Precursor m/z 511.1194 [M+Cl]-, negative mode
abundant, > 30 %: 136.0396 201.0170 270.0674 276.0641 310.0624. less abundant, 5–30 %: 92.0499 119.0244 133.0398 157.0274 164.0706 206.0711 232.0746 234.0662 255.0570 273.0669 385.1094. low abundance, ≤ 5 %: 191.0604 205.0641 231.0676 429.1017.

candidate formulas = C19H35Cl2O7P (+0.5 ppm), C25H21FN4O5 (+0.8 ppm), C13H24F3N8O6P (-1.8 ppm), C13H24F4N10OS2 (-2.5 ppm), C11H25ClF4N8O6 (-4.6 ppm); 178 CHNOPSFCl formulas within 5 ppm
formula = C25H21FN4O5
fragments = 255.0570 C14H8FN2O2-; 92.0499 C6H6N-
rdbe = 17
smiles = CCOC(=O)c1ccccc1NC(=O)Cn1c(=O)n(Cc2ccc(F)cc2)c(=O)c2ncccc21
instrument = Orbitrap ID-X
collision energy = 60% (normalized)
